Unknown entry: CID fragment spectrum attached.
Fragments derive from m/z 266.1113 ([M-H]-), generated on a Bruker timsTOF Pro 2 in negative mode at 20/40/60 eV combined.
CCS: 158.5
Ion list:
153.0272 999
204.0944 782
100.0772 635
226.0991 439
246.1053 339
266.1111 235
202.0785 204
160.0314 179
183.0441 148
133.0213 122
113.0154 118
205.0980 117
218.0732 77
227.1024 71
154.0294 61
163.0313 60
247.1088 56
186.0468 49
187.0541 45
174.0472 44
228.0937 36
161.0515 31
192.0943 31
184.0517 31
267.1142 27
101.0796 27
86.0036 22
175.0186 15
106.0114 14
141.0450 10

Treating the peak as [M-H]- leaves a neutral of 266.1113 + 1.0073 = 267.1186 Da.
10 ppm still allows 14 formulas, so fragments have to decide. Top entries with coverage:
C13H15F2N3O +1.0 ppm, 76%
C16H14FN3 +5.2 ppm, 44%
C9H22N3O2PS +5.8 ppm, 45%
C6H12F3N9 +6.7 ppm, 54%
C8H18FN5O2S +7.7 ppm, 70%
Taking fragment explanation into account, C13H15F2N3O ranks highest (+1.0 ppm; RDBE 7).
Explained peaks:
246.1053 C13H13FN3O-, loss of hydrogen fluoride (FH)
226.0991 C13H12N3O-, loss of F2H2
218.0732 C11H9FN3O-, loss of C2H5F
204.0944 C11H11FN3-, loss of C2H3FO
202.0785 C11H9FN3-, loss of C2H5FO
183.0441 C10H5N3O-, loss of C3H9F2
153.0272 C7H3F2N2-, loss of C6H11NO
133.0213 C7H2FN2-, loss of C6H12FNO
100.0772 C5H10NO-, loss of C8H4F2N2
Pieces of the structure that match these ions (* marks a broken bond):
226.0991 *c1cc(C#N)cc(*)c1NCCC(=O)NCCC
153.0272 *Nc1c(F)cc(C#N)cc1F
100.0772 *CC(=O)NCCC
Spectrum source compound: CCCNC(=O)CCNc1c(F)cc(C#N)cc1F, C13H15F2N3O.
Remember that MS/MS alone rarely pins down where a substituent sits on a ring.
